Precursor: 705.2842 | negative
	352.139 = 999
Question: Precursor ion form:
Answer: [2M-H]-
Question: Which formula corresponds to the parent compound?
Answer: C16H18F3N5O
Question: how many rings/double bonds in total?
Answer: 9
Question: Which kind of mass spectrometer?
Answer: Bruker timsTOF Pro 2
Question: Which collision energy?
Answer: 20 eV
Question: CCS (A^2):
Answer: 244.3
